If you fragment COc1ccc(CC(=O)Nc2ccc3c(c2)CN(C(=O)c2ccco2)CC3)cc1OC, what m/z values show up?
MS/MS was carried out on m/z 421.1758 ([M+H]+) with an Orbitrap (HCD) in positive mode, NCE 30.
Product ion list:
strong (>30%): 95.012 151.075 243.112 245.081 421.176
medium (5-30%): 81.033 175.086 273.076
